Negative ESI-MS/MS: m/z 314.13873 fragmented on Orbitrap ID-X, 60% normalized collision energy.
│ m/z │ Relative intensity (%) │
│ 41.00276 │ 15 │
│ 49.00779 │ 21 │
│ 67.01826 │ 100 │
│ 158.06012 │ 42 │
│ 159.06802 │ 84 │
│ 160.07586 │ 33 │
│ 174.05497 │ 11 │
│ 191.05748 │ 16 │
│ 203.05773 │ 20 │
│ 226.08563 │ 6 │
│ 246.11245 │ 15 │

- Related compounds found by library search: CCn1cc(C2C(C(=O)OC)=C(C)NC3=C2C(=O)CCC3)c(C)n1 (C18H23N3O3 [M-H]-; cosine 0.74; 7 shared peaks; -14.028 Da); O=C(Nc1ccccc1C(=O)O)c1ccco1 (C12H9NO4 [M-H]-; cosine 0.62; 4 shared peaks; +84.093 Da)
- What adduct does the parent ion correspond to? [M-H]-
- Neutral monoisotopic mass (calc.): 315.1471
- Formulas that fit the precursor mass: C13H21F4NO3 (+0.8 ppm), C11H18FN7O3 (+1.6 ppm), C18H21NO4 (-3.3 ppm), C12H26ClNO6 (+3.6 ppm); 17 CHNOPSFCl formulas within 5 ppm
- Which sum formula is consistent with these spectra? C18H21NO4
- List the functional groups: ester; ketone; furan
- Library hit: propan-2-yl 4-(furan-2-yl)-2-methyl-5-oxo-1,4,5,6,7,8-hexahydroquinoline-3-carboxylate
- Enter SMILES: CC1=C(C(=O)OC(C)C)C(c2ccco2)C2=C(CCCC2=O)N1
